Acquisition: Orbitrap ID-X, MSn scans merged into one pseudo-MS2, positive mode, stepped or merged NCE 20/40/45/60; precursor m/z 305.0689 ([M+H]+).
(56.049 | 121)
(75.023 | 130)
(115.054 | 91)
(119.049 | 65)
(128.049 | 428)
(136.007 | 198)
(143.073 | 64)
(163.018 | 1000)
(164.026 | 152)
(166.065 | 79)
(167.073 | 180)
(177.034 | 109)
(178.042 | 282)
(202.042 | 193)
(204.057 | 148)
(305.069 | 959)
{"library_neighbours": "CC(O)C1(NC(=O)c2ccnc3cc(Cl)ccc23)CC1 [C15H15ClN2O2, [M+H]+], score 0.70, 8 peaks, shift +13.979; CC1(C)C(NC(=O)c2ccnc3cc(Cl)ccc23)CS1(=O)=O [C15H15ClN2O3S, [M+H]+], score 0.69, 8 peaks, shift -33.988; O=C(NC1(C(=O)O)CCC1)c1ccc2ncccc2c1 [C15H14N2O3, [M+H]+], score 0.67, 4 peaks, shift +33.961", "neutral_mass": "304.0615", "candidate_formulas": "C15H13ClN2O3 (+0.5 ppm), C14H13N2O4P (+1.1 ppm), C12H20Cl2F2S (-4.8 ppm), C10H22Cl2N2S2 (+4.9 ppm); 34 CHNOPSFCl formulas within 5 ppm", "formula": "C15H13ClN2O3", "smiles": "O=C(O)CN(C(=O)c1ccnc2cc(Cl)ccc12)C1CC1", "name": "2-[1-(7-chloroquinolin-4-yl)-N-cyclopropylformamido]acetic acid"}
